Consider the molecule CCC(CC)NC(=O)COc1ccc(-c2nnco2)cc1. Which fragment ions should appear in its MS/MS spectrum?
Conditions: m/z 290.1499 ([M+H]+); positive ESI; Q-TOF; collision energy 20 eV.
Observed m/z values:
ion at 128.108, 0.03 "C7H14NO+"
ion at 163.051, 0.50 "C8H7N2O2+"
ion at 175.051, 0.31 "C9H7N2O2+"
ion at 178.050, 0.02
ion at 203.045, 0.04 "C10H7N2O3+"
ion at 220.072, 1.00 "C10H10N3O3+"
ion at 248.128, 0.04
ion at 290.151, 0.92 "C15H20N3O3+"
